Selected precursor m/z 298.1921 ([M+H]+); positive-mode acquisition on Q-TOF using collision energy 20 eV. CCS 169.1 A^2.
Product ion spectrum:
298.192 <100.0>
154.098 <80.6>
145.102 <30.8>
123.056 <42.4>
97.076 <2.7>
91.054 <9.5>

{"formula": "C18H23N3O", "groups": "amide; benzene ring; pyrazole", "smiles": "CCn1cc(C(=O)N(C)C2CCCC2c2ccccc2)cn1"}
